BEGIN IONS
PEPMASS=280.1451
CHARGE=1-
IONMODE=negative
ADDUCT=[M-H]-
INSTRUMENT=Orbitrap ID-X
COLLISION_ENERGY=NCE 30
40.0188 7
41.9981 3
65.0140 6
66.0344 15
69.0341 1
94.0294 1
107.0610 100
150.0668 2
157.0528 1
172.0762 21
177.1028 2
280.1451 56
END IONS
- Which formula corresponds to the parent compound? C17H19N3O
- Identify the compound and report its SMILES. O=C(NC(c1ccccc1)C1CC1)c1cc(C2CC2)[nH]n1
